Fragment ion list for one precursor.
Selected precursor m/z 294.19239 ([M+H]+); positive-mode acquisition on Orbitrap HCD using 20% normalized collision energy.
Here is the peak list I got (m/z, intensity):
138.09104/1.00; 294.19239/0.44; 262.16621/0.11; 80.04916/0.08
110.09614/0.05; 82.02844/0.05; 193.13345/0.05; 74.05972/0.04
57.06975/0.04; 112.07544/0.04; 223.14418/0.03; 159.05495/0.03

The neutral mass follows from [M+H]+ as 294.19239 - 1.0073 = 293.1851 Da.
5 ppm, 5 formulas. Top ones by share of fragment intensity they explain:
C14H23N5O2 -0.2 ppm, 98%
C14H31NOS2 +1.4 ppm, 13%
C9H24ClN9 +2.7 ppm, 11%
C11H24FN5O3 -4.1 ppm, 21%
C13H27NO6 +4.4 ppm, 6%
On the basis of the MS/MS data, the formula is C14H23N5O2 (-0.2 ppm; 6 rings and double bonds).
Fragment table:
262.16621 C13H20N5O+, loss of methanol (CH4O)
138.09104 C8H12NO+, loss of C6H12N4O
110.09614 C7H12N+, loss of C7H12N4O2
82.02844 C4H4NO+, loss of C10H20N4O
80.04916 C5H6N+, loss of C9H18N4O2
Substructures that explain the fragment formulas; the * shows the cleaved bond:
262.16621 *CC(N)Cc1cn(Cc2coc(C(C)(C)C)n2)nn1
138.09104 *Cc1coc(C(C)(C)C)n1
82.02844 *Cc1coc(*)n1
Final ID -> c1(Cn2cc(CC(N)COC)nn2)coc(C(C)(C)C)n1 | C14H23N5O2
